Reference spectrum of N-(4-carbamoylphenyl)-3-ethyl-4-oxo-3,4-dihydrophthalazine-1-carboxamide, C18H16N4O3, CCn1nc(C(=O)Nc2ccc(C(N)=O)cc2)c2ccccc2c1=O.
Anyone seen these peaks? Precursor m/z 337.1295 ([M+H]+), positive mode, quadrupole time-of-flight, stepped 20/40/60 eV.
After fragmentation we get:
90.0339 = 10 = C6H4N+ / 102.0340 = 25 = C7H4N+ / 121.0288 = 6 / 130.0292 = 72 = C8H4NO+ / 145.0401 = 18 = C8H5N2O+ /
173.0719 = 13 = C10H9N2O+ / 201.0664 = 30 = C11H9N2O2+ / 320.1033 = 100 = C18H14N3O3+
